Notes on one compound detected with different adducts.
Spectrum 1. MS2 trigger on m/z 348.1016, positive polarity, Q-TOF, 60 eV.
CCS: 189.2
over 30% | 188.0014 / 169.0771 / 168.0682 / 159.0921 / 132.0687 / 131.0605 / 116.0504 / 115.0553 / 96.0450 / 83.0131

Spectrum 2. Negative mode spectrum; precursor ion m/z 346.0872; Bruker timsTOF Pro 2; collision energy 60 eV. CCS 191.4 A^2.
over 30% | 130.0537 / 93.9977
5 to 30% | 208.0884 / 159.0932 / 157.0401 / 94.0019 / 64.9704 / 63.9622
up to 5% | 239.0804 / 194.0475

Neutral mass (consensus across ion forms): 347.0943 from 348.1016 as [M+H]+, 347.0945 from 346.0872 as [M-H]-
What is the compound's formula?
C16H17N3O4S
Which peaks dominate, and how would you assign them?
from the [M+H]+ precursor, 188.0014 C6H6NO4S+; 169.0771 C11H9N2+; 159.0921 C10H11N2+; 132.0687 C8H8N2+; 131.0605 C8H7N2+
Structure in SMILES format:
CCn1ccc2ccc(NC(=O)c3coc(S(=O)(=O)NC)c3)cc21
Which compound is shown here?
N-(1-ethyl-1H-indol-6-yl)-5-(methylsulfamoyl)furan-3-carboxamide
